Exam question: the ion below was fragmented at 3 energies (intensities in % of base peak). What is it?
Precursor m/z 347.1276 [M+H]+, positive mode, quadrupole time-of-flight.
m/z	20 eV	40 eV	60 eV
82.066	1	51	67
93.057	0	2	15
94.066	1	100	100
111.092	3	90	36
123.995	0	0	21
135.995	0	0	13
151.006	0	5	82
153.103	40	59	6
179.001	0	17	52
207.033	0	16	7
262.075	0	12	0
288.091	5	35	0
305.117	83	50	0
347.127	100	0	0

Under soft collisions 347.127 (C17H20ClN4O2+) leads; under hard collisions 94.066 (C6H8N+) leads.
{"fragments": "305.117 C15H18ClN4O+, 288.091 C15H15ClN3O+, 262.075 C13H13ClN3O+, 207.033 C10H8ClN2O+, 179.001 C8H4ClN2O+, 153.103 C8H13N2O+, 151.006 C7H4ClN2+, 135.995 C7H3ClN+", "formula": "C17H19ClN4O2", "smiles": "N#Cc1ccc(NC(=O)CCN2C3CCC2CC(=O)NC3)cc1Cl"}
